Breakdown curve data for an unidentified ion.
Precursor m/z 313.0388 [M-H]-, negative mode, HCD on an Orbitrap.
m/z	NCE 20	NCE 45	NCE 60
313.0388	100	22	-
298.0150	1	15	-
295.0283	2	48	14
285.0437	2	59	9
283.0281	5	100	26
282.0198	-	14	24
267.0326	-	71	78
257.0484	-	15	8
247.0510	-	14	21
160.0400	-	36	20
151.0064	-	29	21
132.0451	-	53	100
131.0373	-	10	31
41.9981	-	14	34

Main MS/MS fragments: 298.0150 C15H7ClN2O3-; 295.0283 C16H8ClN2O2-; 285.0437 C15H10ClN2O2-; 283.0281 C15H8ClN2O2-; 282.0198 C15H7ClN2O2-; 267.0326 C15H8ClN2O-; 257.0484 C14H10ClN2O-; 247.0510 C15H7N2O2-. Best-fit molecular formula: C16H11ClN2O3. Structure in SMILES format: c12c(Cc3nc4cc(Cl)ccc4c(=O)[nH]3)cccc1OCO2.
